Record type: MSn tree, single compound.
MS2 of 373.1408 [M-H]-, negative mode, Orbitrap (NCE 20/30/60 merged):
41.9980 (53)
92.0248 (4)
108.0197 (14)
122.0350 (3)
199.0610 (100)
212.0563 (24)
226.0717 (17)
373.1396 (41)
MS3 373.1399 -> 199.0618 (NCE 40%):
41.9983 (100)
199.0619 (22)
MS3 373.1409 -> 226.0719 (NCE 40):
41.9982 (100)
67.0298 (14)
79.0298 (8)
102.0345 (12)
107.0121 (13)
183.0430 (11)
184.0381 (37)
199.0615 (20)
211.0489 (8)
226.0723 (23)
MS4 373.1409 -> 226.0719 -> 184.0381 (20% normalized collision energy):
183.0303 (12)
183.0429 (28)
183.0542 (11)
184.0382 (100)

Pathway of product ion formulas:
C20H17N6O2- -(C9H9NO)-> C11H8N5O- -(C2H4N)-> C9H4N4O-
- Formula: C20H18N6O2
- Superclass/class: Benzenoids > Benzene and substituted derivatives > Anilides
- Report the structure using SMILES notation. Cc1ccc(C)c(NC(=O)Cn2cnc(-c3noc(-c4ccncc4)n3)c2)c1
